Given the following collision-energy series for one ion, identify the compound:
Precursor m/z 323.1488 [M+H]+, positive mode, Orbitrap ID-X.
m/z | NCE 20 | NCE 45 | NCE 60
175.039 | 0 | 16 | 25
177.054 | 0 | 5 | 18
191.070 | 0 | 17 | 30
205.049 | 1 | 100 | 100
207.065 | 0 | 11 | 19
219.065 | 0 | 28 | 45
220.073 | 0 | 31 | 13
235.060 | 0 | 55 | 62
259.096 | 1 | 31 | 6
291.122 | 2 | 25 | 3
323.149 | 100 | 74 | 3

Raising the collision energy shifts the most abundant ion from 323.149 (C17H23O6+) to 205.049 (C11H9O4+).
{"formula": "C17H22O6", "smiles": "c1(OC)cc2oc(=O)ccc2c(OC)c1CC(O)C(C)(C)OC", "name": "6-[(2S)-2-hydroxy-3-methoxy-3-methylbutyl]-5,7-dimethoxychromen-2-one", "reported_from": "Toddalia asiatica"}
